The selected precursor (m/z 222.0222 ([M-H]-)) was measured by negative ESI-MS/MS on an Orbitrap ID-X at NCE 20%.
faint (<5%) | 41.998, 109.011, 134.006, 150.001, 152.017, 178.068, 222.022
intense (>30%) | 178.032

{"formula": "C10H9NO3S", "fragments": "178.032 C9H8NOS-; 41.998 CNO-", "neutral_losses": "CO2 (carbon dioxide) to 178.032", "smiles": "CC(C(=O)O)n1sc2ccccc2c1=O"}
